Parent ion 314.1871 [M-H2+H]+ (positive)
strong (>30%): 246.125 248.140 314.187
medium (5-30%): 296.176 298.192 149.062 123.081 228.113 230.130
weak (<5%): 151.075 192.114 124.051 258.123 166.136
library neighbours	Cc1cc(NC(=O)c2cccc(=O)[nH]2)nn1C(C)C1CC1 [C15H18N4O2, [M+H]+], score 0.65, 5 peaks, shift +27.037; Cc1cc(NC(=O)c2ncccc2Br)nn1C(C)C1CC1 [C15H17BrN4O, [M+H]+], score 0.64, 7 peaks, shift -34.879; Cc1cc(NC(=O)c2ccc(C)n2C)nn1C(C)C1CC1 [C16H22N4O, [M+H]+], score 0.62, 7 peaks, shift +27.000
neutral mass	315.1947
formula	C18H25N3O2
precursor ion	C18H24N3O2+
neutral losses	H2O (water) to 296.176
smiles	Cc1oc(C(C)C)cc1C(=O)Nc1cc(C)n(C(C)C2CC2)n1
name	N-[1-(1-cyclopropylethyl)-5-methyl-1H-pyrazol-3-yl]-2-methyl-5-(propan-2-yl)furan-3-carboxamide
instrument	Bruker timsTOF Pro 2
collision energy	20 eV
ccs	183.2
